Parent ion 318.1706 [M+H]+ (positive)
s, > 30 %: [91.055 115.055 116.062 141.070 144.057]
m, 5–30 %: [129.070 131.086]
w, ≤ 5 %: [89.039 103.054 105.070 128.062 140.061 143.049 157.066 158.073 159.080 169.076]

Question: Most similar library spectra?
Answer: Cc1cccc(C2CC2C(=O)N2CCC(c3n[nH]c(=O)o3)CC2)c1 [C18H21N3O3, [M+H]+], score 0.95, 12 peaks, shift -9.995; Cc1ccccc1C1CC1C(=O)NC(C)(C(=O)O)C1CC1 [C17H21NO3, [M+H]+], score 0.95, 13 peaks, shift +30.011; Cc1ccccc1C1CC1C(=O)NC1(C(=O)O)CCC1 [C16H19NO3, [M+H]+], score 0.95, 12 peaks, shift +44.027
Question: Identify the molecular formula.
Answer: C18H23NO4
Question: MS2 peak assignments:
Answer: 144.057 C10H8O+, 141.070 C11H9+, 131.086 C10H11+, 129.070 C10H9+, 128.062 C10H8+, 116.062 C9H8+, 115.055 C9H7+, 91.055 C7H7+
Question: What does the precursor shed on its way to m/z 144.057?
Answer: C8H16NO3
Question: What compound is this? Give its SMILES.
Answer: Cc1ccccc1C1CC1C(=O)N(CC(=O)O)C1CCOCC1
Question: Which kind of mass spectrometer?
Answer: Bruker timsTOF Pro 2
Question: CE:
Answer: 60 eV
Question: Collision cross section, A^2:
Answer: 174.3
